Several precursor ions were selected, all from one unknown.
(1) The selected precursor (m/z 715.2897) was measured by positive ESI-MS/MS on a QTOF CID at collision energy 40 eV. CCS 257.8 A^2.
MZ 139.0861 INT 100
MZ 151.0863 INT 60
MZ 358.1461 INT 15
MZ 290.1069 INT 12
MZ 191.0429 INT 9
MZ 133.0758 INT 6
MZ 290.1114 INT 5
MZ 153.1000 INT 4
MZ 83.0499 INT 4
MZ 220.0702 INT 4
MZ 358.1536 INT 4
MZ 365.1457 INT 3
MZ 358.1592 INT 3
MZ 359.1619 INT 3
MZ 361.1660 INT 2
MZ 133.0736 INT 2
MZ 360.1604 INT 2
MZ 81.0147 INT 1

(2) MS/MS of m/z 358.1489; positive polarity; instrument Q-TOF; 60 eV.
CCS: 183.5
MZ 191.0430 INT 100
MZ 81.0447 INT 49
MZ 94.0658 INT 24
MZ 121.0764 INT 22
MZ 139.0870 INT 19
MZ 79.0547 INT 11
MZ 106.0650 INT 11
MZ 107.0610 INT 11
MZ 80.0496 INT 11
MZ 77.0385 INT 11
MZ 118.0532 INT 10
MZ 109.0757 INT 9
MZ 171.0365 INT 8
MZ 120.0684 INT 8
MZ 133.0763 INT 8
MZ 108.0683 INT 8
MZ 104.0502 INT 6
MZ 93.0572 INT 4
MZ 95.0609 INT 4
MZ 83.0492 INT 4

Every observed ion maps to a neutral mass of 357.1412 from 715.2897 as [2M+H]+, 357.1416 from 358.1489 as [M+H]+.
Anyone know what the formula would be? C15H18F3N5O2. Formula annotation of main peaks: from the [M+H]+ precursor, 191.0430 C7H6F3N2O+; 139.0870 C7H11N2O+; 121.0764 C7H9N2+; 106.0650 C7H8N+; 81.0447 C4H5N2+. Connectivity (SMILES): Cc1nn(CC(F)(F)F)cc1C(=O)NCC1CCOC1c1cn[nH]c1.
